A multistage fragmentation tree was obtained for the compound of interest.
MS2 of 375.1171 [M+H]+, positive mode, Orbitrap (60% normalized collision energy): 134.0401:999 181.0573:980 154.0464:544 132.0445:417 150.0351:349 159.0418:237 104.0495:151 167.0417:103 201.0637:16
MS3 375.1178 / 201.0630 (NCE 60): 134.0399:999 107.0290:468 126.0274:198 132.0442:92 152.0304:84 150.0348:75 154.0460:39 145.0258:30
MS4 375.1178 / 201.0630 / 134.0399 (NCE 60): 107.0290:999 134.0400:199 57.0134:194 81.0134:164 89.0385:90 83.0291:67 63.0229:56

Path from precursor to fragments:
C17H14F3N6O+, minus C8H6N4O gives C9H8F3N2+, minus CH3F2N gives C8H5FN+
1. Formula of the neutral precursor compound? C17H13F3N6O
2. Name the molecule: 2-(5-phenyl-2H-tetraazol-2-yl)-N'-[2-(trifluoromethyl)benzylidene]acetohydrazide
3. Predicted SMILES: O=C(Cn1nnc(-c2ccccc2)n1)NN=Cc1ccccc1C(F)(F)F
